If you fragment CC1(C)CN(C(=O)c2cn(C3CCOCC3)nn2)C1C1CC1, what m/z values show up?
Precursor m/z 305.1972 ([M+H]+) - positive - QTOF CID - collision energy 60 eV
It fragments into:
- Major, >30%: 96.020 85.066
- Moderate, 5-30%: 150.068
- Minor, <5%: 67.056 180.076 92.051 83.051 80.050 81.047 82.068 112.076 120.081 94.067 124.077
Collision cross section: 178.0
